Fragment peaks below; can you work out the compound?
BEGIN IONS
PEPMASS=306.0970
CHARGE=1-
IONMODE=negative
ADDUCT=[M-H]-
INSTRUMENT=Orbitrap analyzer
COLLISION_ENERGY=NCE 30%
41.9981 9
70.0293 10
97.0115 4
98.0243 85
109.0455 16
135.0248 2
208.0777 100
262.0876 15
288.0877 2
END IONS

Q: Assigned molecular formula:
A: C16H18FNO2S
Q: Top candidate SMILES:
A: CC(O)(CNC(=O)Cc1ccc(F)cc1)Cc1ccsc1
